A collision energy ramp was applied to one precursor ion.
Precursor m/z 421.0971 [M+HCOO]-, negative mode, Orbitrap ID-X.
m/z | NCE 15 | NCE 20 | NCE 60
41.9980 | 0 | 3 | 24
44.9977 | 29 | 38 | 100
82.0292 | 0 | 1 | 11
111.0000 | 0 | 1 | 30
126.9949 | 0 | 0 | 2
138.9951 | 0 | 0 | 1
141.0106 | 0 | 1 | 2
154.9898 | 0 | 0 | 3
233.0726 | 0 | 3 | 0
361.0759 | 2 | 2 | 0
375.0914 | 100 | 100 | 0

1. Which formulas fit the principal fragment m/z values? 375.0914 C19H17ClFN2O3-, 82.0292 C4H4NO-, 41.9980 CNO-
2. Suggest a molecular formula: C19H18ClFN2O3
3. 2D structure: COc1ccc(Cl)cc1C(=O)NCC1CC(=O)N(c2ccc(F)cc2)C1
